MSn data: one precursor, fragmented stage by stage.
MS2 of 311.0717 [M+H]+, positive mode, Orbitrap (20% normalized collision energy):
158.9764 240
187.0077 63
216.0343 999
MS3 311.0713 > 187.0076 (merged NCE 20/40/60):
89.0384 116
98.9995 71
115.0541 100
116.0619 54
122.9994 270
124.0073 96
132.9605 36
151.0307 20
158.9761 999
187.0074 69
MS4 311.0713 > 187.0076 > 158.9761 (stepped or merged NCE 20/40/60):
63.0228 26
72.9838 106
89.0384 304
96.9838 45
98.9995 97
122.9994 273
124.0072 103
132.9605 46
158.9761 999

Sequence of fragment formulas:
C15H17Cl2N2O+ -(C6H8N2O)-> C9H9Cl2+ -(C2H4)-> C7H5Cl2+
formula: C15H16Cl2N2O
smiles: CC(CNCc1ccc(Cl)c(Cl)c1)Oc1ccccn1
